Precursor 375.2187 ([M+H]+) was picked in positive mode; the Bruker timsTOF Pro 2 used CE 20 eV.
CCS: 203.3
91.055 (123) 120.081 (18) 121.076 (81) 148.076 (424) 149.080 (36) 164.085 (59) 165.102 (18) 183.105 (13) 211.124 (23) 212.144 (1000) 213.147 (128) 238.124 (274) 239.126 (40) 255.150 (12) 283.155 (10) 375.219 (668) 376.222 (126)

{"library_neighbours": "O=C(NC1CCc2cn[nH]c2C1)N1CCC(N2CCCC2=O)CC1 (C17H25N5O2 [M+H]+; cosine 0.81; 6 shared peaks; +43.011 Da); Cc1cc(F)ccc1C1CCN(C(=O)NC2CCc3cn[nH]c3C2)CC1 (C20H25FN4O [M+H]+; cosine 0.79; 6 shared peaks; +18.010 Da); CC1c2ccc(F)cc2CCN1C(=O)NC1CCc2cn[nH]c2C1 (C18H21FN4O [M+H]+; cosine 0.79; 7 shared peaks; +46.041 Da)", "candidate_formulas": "C23H26N4O (+2.0 ppm), C15H30N6O3S (+3.8 ppm), C16H23FN10 (+6.2 ppm); 50 CHNOPSFCl formulas within 10 ppm", "formula": "C23H26N4O", "diagnostic_ions": "91.055 = benzyl/tropylium", "smiles": "c1cccc(CN(CC)c2ccc(C(=O)NC3CCc4[nH]ncc4C3)cc2)c1"}
